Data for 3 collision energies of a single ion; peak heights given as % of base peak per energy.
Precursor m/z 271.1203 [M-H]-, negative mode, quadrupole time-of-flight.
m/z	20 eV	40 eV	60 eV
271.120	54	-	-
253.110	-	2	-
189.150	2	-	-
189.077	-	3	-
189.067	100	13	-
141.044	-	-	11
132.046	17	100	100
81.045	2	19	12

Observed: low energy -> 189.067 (C10H9N2O2-) base peak; high energy -> 132.046 (C8H6NO-) base peak.
Question: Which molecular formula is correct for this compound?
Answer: C14H16N4O2
Question: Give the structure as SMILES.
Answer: CNC(=O)c1ccc(C)c(NC(=O)c2ccnn2C)c1
